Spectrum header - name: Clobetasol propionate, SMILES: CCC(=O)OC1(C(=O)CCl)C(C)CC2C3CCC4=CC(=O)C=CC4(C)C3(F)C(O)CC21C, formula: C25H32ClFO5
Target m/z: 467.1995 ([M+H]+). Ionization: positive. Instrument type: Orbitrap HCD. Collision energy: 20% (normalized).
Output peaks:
m/z: 355.1472 301.1592 291.1758 279.1755 278.1672 277.1602 263.1436 253.1590 187.0756 185.0960 185.0729 173.0962 171.0806 171.0573 161.0960 147.0804
RelativeIntensity: 86 31 33 100 95 37 93 29 68 59 70 30 55 61 32 90
label: [C19H25ClFO3+] - [C18H24FO2+] [C17H24FO2+] [C17H23FO2+] [C17H22FO2+] - [C18H21O+] [C12H11O2+] [C13H13O+] [C10H14ClO+] [C12H13O+] [C12H11O+] [C9H12ClO+] [C11H13O+] [C10H11O+]
